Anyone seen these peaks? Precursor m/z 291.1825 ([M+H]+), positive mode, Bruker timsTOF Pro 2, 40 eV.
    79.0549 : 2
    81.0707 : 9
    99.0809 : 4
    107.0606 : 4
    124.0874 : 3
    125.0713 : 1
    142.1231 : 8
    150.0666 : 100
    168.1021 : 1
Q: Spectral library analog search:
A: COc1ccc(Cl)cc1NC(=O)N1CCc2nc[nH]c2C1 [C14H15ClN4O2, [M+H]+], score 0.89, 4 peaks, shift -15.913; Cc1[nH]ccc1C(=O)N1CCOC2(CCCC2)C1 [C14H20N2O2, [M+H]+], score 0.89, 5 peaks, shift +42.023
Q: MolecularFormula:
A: C15H22N4O2
Q: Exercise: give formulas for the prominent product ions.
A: 150.0666 C7H8N3O+; 142.1231 C8H16NO+; 81.0707 C6H9+
Q: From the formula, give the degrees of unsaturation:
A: 7
Q: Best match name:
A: N-(5,6-dimethylpyridazin-3-yl)-6-oxa-9-azaspiro[4.5]decane-9-carboxamide
Q: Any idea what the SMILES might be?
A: C12(CCCC1)CN(C(=O)Nc1cc(C)c(C)nn1)CCO2
